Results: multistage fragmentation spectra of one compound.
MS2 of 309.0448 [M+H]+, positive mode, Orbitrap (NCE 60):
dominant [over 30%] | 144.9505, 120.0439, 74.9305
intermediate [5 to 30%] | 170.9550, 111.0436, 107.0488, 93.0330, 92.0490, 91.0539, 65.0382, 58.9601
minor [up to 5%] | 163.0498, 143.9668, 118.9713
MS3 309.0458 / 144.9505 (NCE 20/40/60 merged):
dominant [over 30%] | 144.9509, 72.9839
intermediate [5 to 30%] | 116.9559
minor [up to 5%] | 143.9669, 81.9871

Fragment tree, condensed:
C14H14ClN2O2S+, minus C9H12N2O gives C5H2ClOS+
1. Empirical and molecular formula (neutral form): C14H13ClN2O2S
2. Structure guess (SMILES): CCOc1ccccc1C=NNC(=O)c1ccc(Cl)s1
